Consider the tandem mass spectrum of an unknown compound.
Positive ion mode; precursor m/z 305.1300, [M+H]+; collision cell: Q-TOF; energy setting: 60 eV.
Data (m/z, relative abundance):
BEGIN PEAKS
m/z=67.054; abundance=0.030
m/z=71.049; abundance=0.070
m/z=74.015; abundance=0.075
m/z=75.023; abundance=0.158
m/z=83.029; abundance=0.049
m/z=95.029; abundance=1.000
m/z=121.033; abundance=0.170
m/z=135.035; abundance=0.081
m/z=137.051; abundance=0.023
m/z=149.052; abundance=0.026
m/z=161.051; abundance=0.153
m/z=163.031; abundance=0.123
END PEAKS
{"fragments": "161.051 C9H6FN2+; 95.029 C6H4F+; 75.023 C6H3+", "formula": "C16H17FN2O3", "groups": "ester, benzene ring, aryl fluoride", "smiles": "c1(F)cccc(-c2noc(CC3(C(=O)OCC)CCC3)n2)c1"}
